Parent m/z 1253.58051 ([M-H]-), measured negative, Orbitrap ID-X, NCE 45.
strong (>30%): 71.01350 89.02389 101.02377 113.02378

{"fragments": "113.02378 C5H5O3-, 101.02377 C4H5O3-, 89.02389 C3H5O3-, 71.01350 C3H3O2-", "diagnostic_ions": "113.02378 = hexuronic-acid or hexose ring fragment", "formula": "C58H94O29", "np_class": "Terpenoids; Triterpenoids", "smiles": "CC1OC(OC2C(OC(=O)C34CCC(C)(C)CC3C3=CCC5C6(C)CC(O)C(OC7OC(COC8OC(CO)C(O)C(O)C8O)C(O)C(O)C7O)C(CO)(CO)C6CCC5(C)C3(C)CC4O)OCC(O)C2O)C(O)C(O)C1OC1OCC(O)C(O)C1O", "name": "Deapi-platycodin D3", "reported_from": "Platycodon grandiflorus"}
